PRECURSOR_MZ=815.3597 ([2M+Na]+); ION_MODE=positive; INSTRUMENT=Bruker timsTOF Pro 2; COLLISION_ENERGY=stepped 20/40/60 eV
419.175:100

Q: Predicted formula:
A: C23H25FN2O3
Q: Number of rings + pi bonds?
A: 12
